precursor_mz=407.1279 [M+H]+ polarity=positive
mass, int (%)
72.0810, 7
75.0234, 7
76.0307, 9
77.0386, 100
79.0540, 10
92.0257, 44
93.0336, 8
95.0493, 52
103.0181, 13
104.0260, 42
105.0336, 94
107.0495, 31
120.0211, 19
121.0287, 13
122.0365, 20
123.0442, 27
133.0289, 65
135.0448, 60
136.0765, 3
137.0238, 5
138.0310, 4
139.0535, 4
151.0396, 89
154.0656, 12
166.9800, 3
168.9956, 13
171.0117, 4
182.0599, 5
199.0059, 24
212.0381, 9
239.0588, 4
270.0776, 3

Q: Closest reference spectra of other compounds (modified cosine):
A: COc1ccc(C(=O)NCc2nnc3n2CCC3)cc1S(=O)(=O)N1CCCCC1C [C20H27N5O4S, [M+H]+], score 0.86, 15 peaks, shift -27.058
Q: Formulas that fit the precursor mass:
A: C11H21ClF6N4O3 (0.0 ppm), C19H22N2O6S (+1.9 ppm), C14H22F4N2O5S (+5.1 ppm); 190 CHNOPSFCl formulas within 10 ppm
Q: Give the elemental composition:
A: C19H22N2O6S
Q: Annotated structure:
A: CCN(CC)S(=O)(=O)c1cc(C(=O)Nc2ccc3c(c2)OCO3)ccc1OC
Q: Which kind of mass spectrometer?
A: Bruker timsTOF Pro 2
Q: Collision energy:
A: 60 eV
Q: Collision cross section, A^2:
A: 201.6
